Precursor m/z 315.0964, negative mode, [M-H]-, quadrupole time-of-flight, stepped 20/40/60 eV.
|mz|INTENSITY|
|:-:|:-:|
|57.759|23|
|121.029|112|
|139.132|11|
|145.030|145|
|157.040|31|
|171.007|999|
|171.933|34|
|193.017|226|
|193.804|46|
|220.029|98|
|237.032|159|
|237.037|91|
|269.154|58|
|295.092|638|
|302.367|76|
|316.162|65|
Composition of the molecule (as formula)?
C14H15F3N2O3
Suggested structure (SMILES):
COC1CC(C(N)=O)N(C(=O)Cc2cc(F)c(F)cc2F)C1
